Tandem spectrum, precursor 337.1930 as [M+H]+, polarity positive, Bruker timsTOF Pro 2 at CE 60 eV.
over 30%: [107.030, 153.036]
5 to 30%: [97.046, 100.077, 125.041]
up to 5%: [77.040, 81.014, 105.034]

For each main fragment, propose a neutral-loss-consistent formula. 153.036 C8H6FO2+; 107.030 C7H4F+; 97.046 C6H6F+
State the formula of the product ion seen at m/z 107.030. C7H4F+
What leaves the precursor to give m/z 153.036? C10H20N2O
Candidate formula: C18H25FN2O3
What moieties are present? amide; alcohol; tertiary amine; benzene ring; piperidine; morpholine; aryl fluoride
Predicted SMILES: O=C(c1ccc(CO)c(F)c1)N1CCCC(CN2CCOCC2)C1
